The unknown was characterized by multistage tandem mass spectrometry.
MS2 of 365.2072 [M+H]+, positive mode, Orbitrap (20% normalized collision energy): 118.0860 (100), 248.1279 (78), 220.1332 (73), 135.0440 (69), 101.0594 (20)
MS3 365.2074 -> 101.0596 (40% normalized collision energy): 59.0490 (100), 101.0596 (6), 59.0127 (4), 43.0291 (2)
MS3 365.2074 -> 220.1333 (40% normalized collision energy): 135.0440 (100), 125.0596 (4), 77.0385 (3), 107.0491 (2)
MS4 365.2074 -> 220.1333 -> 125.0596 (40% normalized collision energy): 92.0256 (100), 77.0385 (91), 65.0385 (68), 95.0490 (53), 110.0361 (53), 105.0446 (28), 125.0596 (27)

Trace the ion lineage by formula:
C19H29N2O5+ -(C14H20N2O3)-> C5H9O2+
C19H29N2O5+ -(C6H11NO3)-> C13H18NO2+ -(C6H9N)-> C7H9O2+
Question: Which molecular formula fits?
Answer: C19H28N2O5
Question: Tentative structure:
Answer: COC(=O)CCCNC(=O)C(CC(C)C)NC(=O)c1ccc(OC)cc1
